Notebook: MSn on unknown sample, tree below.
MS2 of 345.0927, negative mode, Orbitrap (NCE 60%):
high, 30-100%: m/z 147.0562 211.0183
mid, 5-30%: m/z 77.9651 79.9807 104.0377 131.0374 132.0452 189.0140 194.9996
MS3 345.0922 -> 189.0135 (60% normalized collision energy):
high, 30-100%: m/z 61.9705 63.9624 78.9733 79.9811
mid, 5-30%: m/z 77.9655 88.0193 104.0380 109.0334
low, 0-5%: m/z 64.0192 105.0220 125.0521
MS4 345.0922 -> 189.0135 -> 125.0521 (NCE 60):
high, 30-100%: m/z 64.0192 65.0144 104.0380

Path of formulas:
C14H18FN2O5S- -(C8H12O3)-> C6H6FN2O2S-
{"adduct": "[M-H]-", "formula": "C14H19FN2O5S", "smiles": "O=C(O)CCC(C)(C)NS(=O)(=O)c1ccc(F)c(NC(C)=O)c1", "name": "4-(3-acetamido-4-fluorobenzenesulfonamido)-4-methylpentanoic acid"}
